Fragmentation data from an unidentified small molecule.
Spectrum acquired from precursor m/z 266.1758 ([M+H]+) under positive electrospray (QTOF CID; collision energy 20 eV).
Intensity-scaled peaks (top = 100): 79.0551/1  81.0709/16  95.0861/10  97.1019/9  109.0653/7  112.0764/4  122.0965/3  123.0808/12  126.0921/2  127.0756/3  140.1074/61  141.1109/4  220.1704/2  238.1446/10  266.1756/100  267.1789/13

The [M+H]+ assignment implies a neutral mass of 266.1758 - 1.0073 = 265.1685 Da.
Formula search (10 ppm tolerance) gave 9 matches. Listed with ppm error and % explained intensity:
C8H23N7OS +0.2 ppm, 71%
C15H23NO3 +2.8 ppm, 89%
C9H24N5O2P +6.6 ppm, 75%
C8H20FN7O2 +8.6 ppm, 74%
Chosen: C15H23NO3. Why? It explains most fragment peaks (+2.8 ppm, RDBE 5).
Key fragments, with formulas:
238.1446 C13H20NO3+, loss of ethylene (C2H4)
140.1074 C8H14NO+, loss of C7H10O2
123.0808 C8H11O+, loss of C7H13NO2
95.0861 C7H11+, loss of C8H13NO3
81.0709 C6H9+, loss of C9H15NO3
Conclusion: 4-[1-(prop-2-en-1-yl)cyclobutaneamido]cyclohexane-1-carboxylic acid, C15H23NO3, C=CCC1(C(=O)NC2CCC(C(=O)O)CC2)CCC1.
